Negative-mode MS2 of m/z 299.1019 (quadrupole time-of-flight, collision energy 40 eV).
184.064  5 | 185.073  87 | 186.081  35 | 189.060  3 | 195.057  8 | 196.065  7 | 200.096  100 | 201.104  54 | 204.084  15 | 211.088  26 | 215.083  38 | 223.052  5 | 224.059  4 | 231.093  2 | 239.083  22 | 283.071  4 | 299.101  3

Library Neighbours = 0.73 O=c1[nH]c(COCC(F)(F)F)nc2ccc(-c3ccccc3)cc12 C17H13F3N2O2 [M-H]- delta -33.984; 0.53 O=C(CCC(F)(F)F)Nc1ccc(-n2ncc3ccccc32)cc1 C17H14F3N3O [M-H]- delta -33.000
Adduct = [M-H]-
Formula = C14H15F3N2O2
Precursor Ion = C14H14F3N2O2-
Smiles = CC(C)c1ccc2nc(COCC(F)(F)F)[nH]c(=O)c2c1
